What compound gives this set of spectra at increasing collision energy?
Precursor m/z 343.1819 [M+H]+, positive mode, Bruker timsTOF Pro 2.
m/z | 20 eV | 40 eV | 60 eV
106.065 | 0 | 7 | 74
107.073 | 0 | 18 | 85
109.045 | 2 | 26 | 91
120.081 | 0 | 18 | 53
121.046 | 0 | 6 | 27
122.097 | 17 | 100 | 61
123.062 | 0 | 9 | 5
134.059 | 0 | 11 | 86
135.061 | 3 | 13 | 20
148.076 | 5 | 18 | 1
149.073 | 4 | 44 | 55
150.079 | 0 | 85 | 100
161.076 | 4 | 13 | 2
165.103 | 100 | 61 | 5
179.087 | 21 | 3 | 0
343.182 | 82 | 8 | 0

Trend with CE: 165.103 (C9H13N2O+) dominant early, 150.079 (C8H10N2O+) dominant late.
Question: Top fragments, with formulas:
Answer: 179.087 C11H12FO+, 165.103 C9H13N2O+, 161.076 C11H10F+, 150.079 C8H10N2O+, 148.076 C9H10NO+, 134.059 C8H8NO+, 122.097 C8H12N+, 121.046 C8H6F+
Question: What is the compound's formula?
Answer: C20H23FN2O2
Question: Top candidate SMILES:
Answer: C1(NC(=O)c2cccc(N(C)C)c2)(c2cccc(F)c2)CCOCC1
